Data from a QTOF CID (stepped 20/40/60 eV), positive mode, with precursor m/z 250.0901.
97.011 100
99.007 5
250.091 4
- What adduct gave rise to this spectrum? [M+H-H2O]+
- Which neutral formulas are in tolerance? C13H17NO3S (+1.8 ppm), C8H12F3N5O2 (-3.4 ppm), C9H16F2N3O2P (-5.4 ppm), C9H17NO8 (-7.6 ppm), C5H13F4N5O3 (-7.7 ppm); 16 CHNOPSFCl formulas within 10 ppm
- Molecular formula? C13H17NO3S
- Output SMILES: C1(C(=O)NCc2ccsc2)CCCC(C(=O)O)C1
